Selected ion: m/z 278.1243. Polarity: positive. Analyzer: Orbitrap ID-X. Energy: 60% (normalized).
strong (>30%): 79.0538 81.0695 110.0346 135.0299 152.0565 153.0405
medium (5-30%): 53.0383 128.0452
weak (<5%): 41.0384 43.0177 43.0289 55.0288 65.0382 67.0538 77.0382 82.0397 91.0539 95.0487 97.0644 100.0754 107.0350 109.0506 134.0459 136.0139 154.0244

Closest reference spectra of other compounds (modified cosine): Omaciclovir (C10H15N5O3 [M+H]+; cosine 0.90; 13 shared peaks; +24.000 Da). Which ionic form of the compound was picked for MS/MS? [M+H]+. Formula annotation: C12H15N5O3. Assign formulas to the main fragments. 152.0565 C5H6N5O+, 135.0299 C5H3N4O+, 81.0695 C6H9+, 79.0538 C6H7+, 53.0383 C4H5+. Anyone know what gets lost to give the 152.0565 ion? C7H10O2. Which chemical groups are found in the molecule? alcohol, imidazole, pyrimidine. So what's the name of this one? Entecavir. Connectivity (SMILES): C=C1C(CO)C(O)CC1n1cnc2c(=O)nc(N)[nH]c21.
